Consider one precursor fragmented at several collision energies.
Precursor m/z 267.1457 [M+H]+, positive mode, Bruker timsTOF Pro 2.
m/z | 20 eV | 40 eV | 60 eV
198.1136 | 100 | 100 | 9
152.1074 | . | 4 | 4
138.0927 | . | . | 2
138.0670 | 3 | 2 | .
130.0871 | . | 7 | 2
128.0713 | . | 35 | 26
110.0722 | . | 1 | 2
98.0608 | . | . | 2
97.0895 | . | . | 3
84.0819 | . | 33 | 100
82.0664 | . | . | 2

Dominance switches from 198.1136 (C10H16NO3+) to 84.0819 (C5H10N+) across the collision energy range.
- Which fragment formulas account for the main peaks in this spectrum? 198.1136 C10H16NO3+; 128.0713 C6H10NO2+; 84.0819 C5H10N+
- Which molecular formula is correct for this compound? C12H18N4O3
- SMILES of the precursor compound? C(=O)(CCCn1cncn1)N1CCCCC1C(=O)O
